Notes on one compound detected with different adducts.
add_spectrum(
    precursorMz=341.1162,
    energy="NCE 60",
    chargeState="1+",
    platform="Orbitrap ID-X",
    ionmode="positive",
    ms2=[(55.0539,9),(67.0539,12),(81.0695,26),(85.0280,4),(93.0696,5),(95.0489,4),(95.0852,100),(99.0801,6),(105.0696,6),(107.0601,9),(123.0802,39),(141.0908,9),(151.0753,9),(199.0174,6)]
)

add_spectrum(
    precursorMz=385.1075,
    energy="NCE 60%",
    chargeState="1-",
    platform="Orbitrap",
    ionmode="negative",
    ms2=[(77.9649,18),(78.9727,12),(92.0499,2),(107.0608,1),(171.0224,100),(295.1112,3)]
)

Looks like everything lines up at 340.1089 from 341.1162 as [M+H]+; 340.1093 from 385.1075 as [M+HCOO]- neutral.
Formula: C15H20N2O5S
Fragments: from the [M+H]+ precursor, 141.0908 C8H13O2+; 123.0802 C8H11O+; 95.0852 C7H11+; 81.0695 C6H9+; 67.0539 C5H7+
Smiles: CC1(C)CC(CCC(=O)Nc2ccc(S(N)(=O)=O)cc2)C(=O)O1
Name: 3-(5,5-dimethyl-2-oxooxolan-3-yl)-N-(4-sulfamoylphenyl)propanamide
